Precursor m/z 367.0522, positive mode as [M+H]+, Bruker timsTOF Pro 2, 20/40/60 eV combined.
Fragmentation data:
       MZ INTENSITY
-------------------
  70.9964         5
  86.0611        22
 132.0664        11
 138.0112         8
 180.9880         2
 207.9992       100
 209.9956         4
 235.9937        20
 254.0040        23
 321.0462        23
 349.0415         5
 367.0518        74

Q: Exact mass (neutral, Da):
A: 366.0441
Q: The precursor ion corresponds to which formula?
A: C16H16ClN2O4S+
Q: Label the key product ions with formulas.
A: 349.0415 C16H14ClN2O3S+, 321.0462 C15H14ClN2O2S+, 235.9937 C11H7ClNOS+, 207.9992 C10H7ClNS+, 132.0664 C5H10NO3+, 86.0611 C4H8NO+
Q: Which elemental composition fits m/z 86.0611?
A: C4H8NO+
Q: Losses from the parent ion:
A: H2O (water) to 349.0415, CH2O2 (formic acid (or H2O + CO)) to 321.0462
Q: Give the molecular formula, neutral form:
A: C16H15ClN2O4S
Q: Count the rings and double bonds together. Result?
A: 10
Q: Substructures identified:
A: carboxylic acid; amide; benzene ring; morpholine; thiazole; aryl chloride
Q: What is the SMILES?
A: O=C(O)C1COCCN1C(=O)Cc1csc(-c2ccc(Cl)cc2)n1
